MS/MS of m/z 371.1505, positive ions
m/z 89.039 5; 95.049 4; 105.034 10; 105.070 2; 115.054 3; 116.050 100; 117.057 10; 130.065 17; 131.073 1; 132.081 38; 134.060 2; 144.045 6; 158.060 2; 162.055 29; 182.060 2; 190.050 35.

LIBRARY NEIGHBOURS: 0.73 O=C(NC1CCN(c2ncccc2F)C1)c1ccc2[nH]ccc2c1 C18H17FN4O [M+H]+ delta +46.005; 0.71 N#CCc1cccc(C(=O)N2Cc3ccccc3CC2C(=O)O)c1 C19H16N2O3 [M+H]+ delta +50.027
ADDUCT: [M+H]+
NEUTRAL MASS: 370.1430
FORMULA: C22H18N4O2
SMILES: O=C(c1coc(-c2ccccc2)n1)N1CC(n2cccn2)Cc2ccccc21
INSTRUMENT: Orbitrap ID-X
COLLISION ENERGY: NCE 60%
